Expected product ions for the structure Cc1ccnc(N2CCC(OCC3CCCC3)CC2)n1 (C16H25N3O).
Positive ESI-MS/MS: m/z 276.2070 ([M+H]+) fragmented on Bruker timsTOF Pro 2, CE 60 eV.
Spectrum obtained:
80.0502 18 C5H6N+
93.0453 95 C5H5N2+
95.0610 14 C5H7N2+
121.0765 8 C7H9N2+
122.0717 100 C6H8N3+
134.0717 14 C7H8N3+
148.0874 67 C8H10N3+
160.0876 10 C9H10N3+
CCS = 174.0
